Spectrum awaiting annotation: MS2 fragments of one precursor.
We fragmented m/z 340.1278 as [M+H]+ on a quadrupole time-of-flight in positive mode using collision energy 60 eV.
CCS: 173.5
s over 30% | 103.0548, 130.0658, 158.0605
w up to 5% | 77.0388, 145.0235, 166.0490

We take [M+H]+, so the intact neutral weighs 340.1278 - 1.0073 = 339.1205 Da.
Got 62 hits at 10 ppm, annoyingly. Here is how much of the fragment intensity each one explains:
C11H14FN9O3 +0.5 ppm, 100%
C16H16F3N3O2 +3.1 ppm, 100%
C14H13N9O2 +3.8 ppm, 100%
C18H17N3O4 -4.1 ppm, 100%
Although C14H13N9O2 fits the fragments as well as C16H16F3N3O2 does, the formula is C16H16F3N3O2 (+3.1 ppm, RDBE 9).
Fragment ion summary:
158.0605 C10H8NO+, loss of C6H9F3N2O
130.0658 C6H9FNO+, loss of C10H8F2N2O
77.0388 C6H5+, loss of C10H12F3N3O2; phenyl
Each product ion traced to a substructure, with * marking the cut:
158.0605 *C(=O)c1cc2ccc(C)cc2[nH]1
Structure: Cc1ccc2cc(C(=O)N3CC(C(N)=O)C(C(F)(F)F)C3)[nH]c2c1 (C16H16F3N3O2).
